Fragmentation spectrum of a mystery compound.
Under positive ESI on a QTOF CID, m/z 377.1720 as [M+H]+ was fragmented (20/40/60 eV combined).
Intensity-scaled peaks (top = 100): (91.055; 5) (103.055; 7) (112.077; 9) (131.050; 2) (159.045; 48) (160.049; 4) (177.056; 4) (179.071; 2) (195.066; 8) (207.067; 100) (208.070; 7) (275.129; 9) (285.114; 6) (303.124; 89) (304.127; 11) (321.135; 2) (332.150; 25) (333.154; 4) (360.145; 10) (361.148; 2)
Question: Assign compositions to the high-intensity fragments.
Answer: 303.124 C17H19O5+; 207.067 C11H11O4+; 159.045 C10H7O2+
Question: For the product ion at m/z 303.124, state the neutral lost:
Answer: C2H6N2O
Question: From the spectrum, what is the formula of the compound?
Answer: C19H24N2O6
Question: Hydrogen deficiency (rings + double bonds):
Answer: 9
Question: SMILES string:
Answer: COc1c(C)c2c(c(O)c1CC=C(C)CCC(=O)NCC(N)=O)C(=O)OC2
